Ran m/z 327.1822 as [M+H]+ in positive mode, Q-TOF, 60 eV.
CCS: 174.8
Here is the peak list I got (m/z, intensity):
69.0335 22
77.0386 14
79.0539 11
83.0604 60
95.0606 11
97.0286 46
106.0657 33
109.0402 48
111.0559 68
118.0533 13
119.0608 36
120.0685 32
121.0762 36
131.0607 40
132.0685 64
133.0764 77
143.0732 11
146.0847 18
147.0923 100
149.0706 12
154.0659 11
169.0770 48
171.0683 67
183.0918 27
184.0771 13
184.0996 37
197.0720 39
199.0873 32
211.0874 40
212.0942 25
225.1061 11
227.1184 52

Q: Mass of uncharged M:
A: 326.1743
Q: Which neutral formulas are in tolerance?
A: C12H28Cl2N6 (-1.0 ppm), C18H22N4O2 (+2.0 ppm), C10H27ClN8S (-5.7 ppm); 33 CHNOPSFCl formulas within 10 ppm
Q: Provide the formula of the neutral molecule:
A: C18H22N4O2
Q: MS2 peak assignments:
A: 227.1184 C14H15N2O+; 169.0770 C11H9N2+; 147.0923 C9H11N2+; 133.0764 C8H9N2+; 132.0685 C8H8N2+; 111.0559 C5H7N2O+; 109.0402 C5H5N2O+; 83.0604 C4H7N2+
Q: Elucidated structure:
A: CN1CCN(C(=O)C2CCOC2c2nccn2C)c2ccccc21
